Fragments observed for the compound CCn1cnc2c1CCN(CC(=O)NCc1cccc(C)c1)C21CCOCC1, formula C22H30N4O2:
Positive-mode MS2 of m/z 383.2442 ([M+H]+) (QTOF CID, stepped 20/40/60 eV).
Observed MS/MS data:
[105.0706, 290], [163.1240, 335], [175.1239, 152], [187.1238, 57], [193.1345, 275], [205.1346, 39], [365.2350, 86], [383.2456, 1000]
